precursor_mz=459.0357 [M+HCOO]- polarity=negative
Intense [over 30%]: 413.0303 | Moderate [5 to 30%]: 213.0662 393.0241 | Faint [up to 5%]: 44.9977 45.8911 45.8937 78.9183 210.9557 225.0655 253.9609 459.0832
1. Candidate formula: C20H16BrFN2O2
2. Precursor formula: C21H17BrFN2O4-
3. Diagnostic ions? 78.9183 = bromide
4. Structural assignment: Cn1cc(C(=O)NC2CC2c2ccc(Br)c(F)c2)c2ccccc2c1=O
5. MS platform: Orbitrap ID-X
6. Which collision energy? 15% (normalized)
